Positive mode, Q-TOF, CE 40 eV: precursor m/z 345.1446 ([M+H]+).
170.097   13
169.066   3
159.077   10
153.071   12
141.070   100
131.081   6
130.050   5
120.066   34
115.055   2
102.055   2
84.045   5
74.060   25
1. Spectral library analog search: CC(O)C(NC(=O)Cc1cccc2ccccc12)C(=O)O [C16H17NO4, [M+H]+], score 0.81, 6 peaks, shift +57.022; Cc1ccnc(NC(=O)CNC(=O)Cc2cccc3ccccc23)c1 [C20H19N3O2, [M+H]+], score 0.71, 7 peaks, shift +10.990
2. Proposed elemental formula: C18H20N2O5
3. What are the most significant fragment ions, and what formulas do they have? 141.070 C11H9+; 120.066 C4H10NO3+; 74.060 C3H8NO+
4. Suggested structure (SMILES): CC(O)(CNC(=O)CNC(=O)Cc1cccc2ccccc12)C(=O)O
5. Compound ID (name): 2-hydroxy-2-methyl-3-{2-[2-(naphthalen-1-yl)acetamido]acetamido}propanoic acid
